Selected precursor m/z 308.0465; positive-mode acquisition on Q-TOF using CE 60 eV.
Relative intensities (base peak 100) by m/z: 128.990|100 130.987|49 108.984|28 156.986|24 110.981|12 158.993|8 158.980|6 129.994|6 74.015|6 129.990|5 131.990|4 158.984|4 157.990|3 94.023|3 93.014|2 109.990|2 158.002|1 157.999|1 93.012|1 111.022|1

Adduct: [M+H-NH3]+
Fragments: 156.986 C7H3ClFO+, 128.990 C6H3ClF+, 108.984 C6H2Cl+, 74.015 C6H2+
Formula: C13H13ClF4N2O
Smiles: NC1CCC(C(F)(F)F)N(C(=O)c2cccc(F)c2Cl)C1
